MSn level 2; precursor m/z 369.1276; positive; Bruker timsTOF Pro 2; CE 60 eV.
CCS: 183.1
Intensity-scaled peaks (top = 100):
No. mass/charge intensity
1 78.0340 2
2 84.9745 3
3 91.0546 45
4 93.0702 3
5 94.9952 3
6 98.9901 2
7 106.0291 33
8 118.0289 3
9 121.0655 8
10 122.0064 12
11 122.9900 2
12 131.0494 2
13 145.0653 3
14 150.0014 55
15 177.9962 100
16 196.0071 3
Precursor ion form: [M+H]+
Calc. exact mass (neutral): 368.1195
What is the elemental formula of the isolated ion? C20H21N2O3S+
Which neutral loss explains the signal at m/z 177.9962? C12H17NO
Diagnostic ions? 91.0546 = benzyl/tropylium
Which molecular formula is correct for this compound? C20H20N2O3S
Index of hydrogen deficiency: 12
Proposed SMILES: COc1ccccc1CC1CCCN1C(=O)c1csc(-c2ccoc2)n1
Compound: 2-(furan-3-yl)-4-{2-[(2-methoxyphenyl)methyl]pyrrolidine-1-carbonyl}-1,3-thiazole
